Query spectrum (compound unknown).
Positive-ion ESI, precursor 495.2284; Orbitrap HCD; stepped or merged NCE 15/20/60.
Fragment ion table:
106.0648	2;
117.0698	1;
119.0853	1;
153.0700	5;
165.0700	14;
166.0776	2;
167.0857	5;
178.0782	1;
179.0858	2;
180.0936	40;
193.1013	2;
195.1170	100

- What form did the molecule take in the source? [M+H]+
- what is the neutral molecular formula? C31H30N2O4
- Functional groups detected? amide; alcohol; benzene ring; furan
- Report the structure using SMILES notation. Cc1ccc(C(NC(=O)Cc2ccc3oc(C(O)c4c(C)noc4C)cc3c2)c2ccccc2)c(C)c1
